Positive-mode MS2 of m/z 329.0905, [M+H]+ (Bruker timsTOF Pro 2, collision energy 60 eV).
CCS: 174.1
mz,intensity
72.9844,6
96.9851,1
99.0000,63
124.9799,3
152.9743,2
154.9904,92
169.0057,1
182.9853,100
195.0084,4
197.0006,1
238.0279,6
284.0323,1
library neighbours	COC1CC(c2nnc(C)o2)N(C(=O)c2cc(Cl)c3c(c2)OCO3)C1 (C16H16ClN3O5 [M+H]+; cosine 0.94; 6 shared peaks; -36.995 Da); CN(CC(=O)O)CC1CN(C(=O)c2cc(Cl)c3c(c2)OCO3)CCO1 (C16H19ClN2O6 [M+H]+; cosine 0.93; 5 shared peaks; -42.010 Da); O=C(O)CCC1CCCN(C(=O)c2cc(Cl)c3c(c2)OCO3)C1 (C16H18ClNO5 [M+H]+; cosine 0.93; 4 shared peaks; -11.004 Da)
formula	C14H17ClN2O5
fragments	238.0279 C11H9ClNO3+; 182.9853 C8H4ClO3+; 154.9904 C7H4ClO2+; 99.0000 C5H4Cl+
rdbe	7
name	2-[1-(7-chloro-1,3-dioxaindan-5-yl)-N-[2-(dimethylamino)ethyl]formamido]acetic acid
smiles	CN(C)CCN(CC(=O)O)C(=O)c1cc(Cl)c2c(c1)OCO2
